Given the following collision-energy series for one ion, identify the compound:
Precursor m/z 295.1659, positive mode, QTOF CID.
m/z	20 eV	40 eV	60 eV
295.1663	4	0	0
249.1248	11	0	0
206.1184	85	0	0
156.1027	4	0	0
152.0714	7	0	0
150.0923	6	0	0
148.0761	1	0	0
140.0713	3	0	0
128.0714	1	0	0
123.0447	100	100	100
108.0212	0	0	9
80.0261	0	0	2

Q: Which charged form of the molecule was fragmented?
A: [M+H]+
Q: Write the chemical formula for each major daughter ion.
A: 249.1248 C13H17N2O3+; 206.1184 C12H16NO2+; 123.0447 C7H7O2+
Q: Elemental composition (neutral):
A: C15H22N2O4
Q: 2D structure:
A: CCOC(=O)NC(CNC(=O)c1ccc(CC)o1)C1CC1
